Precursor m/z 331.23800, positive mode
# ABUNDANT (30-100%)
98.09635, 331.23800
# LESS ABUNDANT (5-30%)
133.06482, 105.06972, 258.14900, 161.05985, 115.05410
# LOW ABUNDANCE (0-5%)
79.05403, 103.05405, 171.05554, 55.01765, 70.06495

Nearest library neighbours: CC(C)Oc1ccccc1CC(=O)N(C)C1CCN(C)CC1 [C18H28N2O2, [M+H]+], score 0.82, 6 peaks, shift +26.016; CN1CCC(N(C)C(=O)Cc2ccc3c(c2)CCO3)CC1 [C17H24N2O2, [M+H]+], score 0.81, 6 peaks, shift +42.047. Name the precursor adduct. [M+H]+. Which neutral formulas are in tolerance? C20H30N2O2 (0.0 ppm), C10H28F2N8O2 (+1.2 ppm), C15H31ClN6 (+2.6 ppm), C17H31FN2O3 (-3.5 ppm); 7 CHNOPSFCl formulas within 5 ppm. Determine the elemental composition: C20H30N2O2. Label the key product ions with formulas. 258.14900 C16H20NO2+, 161.05985 C10H9O2+, 133.06482 C9H9O+, 105.06972 C8H9+, 98.09635 C6H12N+. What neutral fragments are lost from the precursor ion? C4H11N (diethylamine) to 258.14900. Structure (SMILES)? CCN(CC)CC1CCN(C(=O)C2CC2c2cccc(O)c2)CC1. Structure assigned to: rac-3-[(1R,2R)-2-{4-[(diethylamino)methyl]piperidine-1-carbonyl}cyclopropyl]phenol. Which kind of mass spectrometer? Orbitrap ID-X. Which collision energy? stepped or merged NCE 20/30/60.
